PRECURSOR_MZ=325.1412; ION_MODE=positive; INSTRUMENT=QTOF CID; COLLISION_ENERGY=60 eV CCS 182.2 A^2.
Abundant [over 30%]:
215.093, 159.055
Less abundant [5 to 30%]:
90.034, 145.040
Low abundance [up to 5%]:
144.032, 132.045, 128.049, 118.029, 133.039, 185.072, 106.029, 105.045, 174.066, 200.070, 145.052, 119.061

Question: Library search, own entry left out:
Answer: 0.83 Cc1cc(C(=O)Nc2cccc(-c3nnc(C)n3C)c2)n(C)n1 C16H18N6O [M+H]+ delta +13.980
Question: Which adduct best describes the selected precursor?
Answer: [M+H]+
Question: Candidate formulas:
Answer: C9H21F4N4O2P (+0.3 ppm), C16H16N6O2 (+1.4 ppm), C21H21FS (-2.7 ppm); 53 CHNOPSFCl formulas within 10 ppm
Question: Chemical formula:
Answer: C16H16N6O2
Question: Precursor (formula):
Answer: C16H17N6O2+
Question: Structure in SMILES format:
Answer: COc1ccc(C(=O)Nc2cccc(-c3nnc(C)n3C)c2)nn1
